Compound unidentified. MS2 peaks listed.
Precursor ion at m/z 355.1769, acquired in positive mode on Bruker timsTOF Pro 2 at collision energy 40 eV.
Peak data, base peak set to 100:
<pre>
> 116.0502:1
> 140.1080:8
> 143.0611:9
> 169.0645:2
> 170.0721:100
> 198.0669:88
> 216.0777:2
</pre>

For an [M+H]+ ion, the uncharged species has mass 355.1769 - 1.0073 = 354.1696 Da.
53 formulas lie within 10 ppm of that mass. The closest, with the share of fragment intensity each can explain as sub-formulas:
C19H22N4O3 +1.2 ppm, 100%
C16H23FN4O4 -2.0 ppm, 99%
C17H27N2O4P -3.4 ppm, 99%
C15H26F3N2O2P +3.5 ppm, 99%
C12H19FN10O2 +5.6 ppm, 100%
Tied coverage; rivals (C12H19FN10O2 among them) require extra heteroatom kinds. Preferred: C19H22N4O3, +1.2 ppm, RDBE 11.
Main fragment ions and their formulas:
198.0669 C11H8N3O+, loss of C8H15NO2
170.0721 C10H8N3+, loss of C9H15NO3
143.0611 C9H7N2+, loss of C10H16N2O3
140.1080 C8H14NO+, loss of C11H9N3O2
Structure: O=C(O)CCC1CCCCN1C(=O)c1cccc(Nc2cnccn2)c1 (C19H22N4O3).
